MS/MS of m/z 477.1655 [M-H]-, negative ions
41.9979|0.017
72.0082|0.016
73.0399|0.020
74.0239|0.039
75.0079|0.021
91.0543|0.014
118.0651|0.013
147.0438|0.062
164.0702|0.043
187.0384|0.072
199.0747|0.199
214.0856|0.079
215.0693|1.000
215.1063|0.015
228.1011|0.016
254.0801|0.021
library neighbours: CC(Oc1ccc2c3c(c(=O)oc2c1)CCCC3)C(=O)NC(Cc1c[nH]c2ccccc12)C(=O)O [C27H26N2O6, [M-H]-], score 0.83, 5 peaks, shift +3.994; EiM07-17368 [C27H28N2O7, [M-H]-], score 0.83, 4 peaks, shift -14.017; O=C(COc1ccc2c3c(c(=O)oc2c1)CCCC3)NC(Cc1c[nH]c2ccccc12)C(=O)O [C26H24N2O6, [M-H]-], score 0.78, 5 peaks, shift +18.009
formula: C26H26N2O7
fragments: 214.0856 C13H12NO2-, 199.0747 C13H11O2-, 187.0384 C11H7O3-, 164.0702 C9H10NO2-, 147.0438 C9H7O2-
smiles: O=C(COc1ccc2c3c(c(=O)oc2c1)CCCC3)NCC(=O)NC(Cc1ccccc1)C(=O)O
name: EiM07-17378
instrument: Orbitrap ID-X
collision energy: 60% (normalized)
